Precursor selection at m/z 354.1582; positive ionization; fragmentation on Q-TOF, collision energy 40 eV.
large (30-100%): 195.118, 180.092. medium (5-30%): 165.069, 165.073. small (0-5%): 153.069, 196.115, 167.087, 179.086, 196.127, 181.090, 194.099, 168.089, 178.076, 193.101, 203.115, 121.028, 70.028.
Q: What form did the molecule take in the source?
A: [M+Na]+
Q: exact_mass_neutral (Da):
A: 331.1685
Q: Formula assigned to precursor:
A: C21H21N3NaO+
Q: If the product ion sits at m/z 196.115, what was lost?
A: C7H7N2NaO
Q: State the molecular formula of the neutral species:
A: C21H21N3O
Q: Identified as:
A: N-[(3,4-dimethylphenyl)(phenyl)methyl]-5-methylpyrazine-2-carboxamide
Q: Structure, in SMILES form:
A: Cc1cnc(C(=O)NC(c2ccccc2)c2ccc(C)c(C)c2)cn1
